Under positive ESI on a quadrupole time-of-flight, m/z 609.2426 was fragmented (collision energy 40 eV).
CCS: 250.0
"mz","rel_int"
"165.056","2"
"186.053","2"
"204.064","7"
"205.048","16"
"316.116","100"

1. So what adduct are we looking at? [2M+Na]+
2. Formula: C15H19NO5
3. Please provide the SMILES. COc1ccc(C(=O)NC2(C(=O)O)CCCC2)c(OC)c1
